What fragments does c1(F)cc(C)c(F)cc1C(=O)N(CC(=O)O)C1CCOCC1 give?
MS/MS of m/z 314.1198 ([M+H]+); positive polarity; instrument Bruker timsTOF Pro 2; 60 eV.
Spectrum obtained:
**MAJOR (>30%)** 127.036 155.031
**MODERATE (5-30%)** 101.021 107.030
**MINOR (<5%)** 77.040
Collision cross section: 165.6
